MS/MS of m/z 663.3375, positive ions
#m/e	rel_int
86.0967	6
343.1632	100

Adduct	[2M+Na]+
Formula	C17H24N2O4
Smiles	CCOC1CC(NC(=O)CCNC(=O)c2ccco2)C12CCC2
Instrument	Bruker timsTOF Pro 2
Collision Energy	60 eV
Ccs	258.1
